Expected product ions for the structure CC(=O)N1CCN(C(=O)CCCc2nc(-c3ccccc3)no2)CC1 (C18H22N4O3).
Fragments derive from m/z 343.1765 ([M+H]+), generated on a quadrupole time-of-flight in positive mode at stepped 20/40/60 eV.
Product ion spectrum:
-----
87.0922 129;
112.0760 371;
119.0608 282;
129.1028 187;
155.1188 206;
173.0714 172;
187.0874 225;
197.1292 634;
215.0819 657;
225.1241 999;
301.1666 94;
343.1772 887
-----
CCS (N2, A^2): 176.1
